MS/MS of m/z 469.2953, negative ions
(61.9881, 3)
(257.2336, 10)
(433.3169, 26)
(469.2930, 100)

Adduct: [M+Cl]-
Formula: C24H42N4O3
Neutral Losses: ClH (hydrogen chloride) to 433.3169
Rdbe: 6
Class: Carboxylic acids and derivatives / Amino acids, peptides, and analogues
Name: Philanthotoxin-74
Smiles: CCCC(=O)NC(Cc1ccc(O)cc1)C(=O)NCCCCCCCNCCCCN
Instrument: Orbitrap ID-X
Collision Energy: NCE 15/20/60 merged
